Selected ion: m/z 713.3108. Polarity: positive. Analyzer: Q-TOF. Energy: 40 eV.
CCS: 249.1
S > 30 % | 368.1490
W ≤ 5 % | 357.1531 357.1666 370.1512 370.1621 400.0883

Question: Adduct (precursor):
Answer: [2M+Na]+
Question: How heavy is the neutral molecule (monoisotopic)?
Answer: 345.1601
Question: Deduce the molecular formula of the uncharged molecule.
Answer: C17H20FN5O2
